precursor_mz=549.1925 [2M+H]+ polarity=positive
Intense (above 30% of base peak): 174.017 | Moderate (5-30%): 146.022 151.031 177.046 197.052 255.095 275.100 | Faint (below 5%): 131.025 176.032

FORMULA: C12H13F3N2O2
PRECURSOR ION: C24H27F6N4O4+
FRAGMENTS: 275.100 C12H14F3N2O2+; 197.052 C9H7F2N2O+; 177.046 C9H6FN2O+; 174.017 C7H3F3NO+; 146.022 C6H3F3N+
RDBE: 6
SMILES: c1cnc(C(F)(F)F)c(C(=O)N2CCOCC2C)c1
INSTRUMENT: Bruker timsTOF Pro 2
COLLISION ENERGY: 60 eV
CCS: 210.7
